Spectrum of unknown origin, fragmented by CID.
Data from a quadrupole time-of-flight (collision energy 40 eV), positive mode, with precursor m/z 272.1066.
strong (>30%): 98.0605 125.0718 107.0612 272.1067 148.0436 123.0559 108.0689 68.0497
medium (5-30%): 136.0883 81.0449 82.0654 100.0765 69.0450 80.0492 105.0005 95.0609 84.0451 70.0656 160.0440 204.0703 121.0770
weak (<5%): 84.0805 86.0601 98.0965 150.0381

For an [M+H]+ ion, the uncharged species has mass 272.1066 - 1.0073 = 271.0993 Da.
Formula: C11H17N3O3S, +1.0 ppm, RDBE 5 (one of 29 candidates at 10 ppm).
Formulas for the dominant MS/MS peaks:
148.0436 C5H10NO2S+, loss of C6H8N2O
125.0718 C6H9N2O+, loss of C5H9NO2S
123.0559 C6H7N2O+, loss of C5H11NO2S
108.0689 C6H8N2+, loss of C5H10NO3S
107.0612 C6H7N2+, loss of C5H11NO3S
98.0605 C5H8NO+, loss of C6H10N2O2S
68.0497 C4H6N+, loss of C7H12N2O3S
Suggested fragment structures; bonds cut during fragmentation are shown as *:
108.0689 *CC(*)Cn1cccn1
107.0612 *CC(*)Cn1cccn1
98.0605 *CC1CN(*)CCO1
The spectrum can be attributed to 4-(cyclopropanesulfonyl)-2-[(1H-pyrazol-1-yl)methyl]morpholine, C11H17N3O3S, O=S(=O)(C1CC1)N1CCOC(Cn2cccn2)C1.
